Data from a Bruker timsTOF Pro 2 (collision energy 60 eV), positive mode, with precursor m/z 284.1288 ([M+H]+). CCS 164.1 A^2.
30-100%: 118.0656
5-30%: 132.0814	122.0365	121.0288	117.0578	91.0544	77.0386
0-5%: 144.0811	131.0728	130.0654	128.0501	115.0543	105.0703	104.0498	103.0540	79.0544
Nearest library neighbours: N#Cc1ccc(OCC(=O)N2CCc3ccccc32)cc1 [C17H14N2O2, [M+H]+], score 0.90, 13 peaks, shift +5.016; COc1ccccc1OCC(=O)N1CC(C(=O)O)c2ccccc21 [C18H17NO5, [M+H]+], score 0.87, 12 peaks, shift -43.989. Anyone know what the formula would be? C17H17NO3. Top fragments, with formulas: 118.0656 C8H8N+, 117.0578 C8H7N+, 91.0544 C7H7+. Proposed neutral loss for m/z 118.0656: C9H10O3. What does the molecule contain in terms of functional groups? amide, methoxy, benzene ring. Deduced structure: COc1ccccc1OCC(=O)N1CCc2ccccc21.
